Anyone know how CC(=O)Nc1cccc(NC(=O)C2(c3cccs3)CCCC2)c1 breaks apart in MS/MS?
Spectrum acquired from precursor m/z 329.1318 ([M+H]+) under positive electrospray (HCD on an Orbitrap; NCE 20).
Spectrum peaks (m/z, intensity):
69.070	3	C5H9+
85.010	8	C4H5S+
119.085	7
151.057	26	C9H11S+
151.086	6	C8H11N2O+
153.073	44	C9H13S+
177.066	88	C9H9N2O2+
329.132	100	C18H21N2O2S+
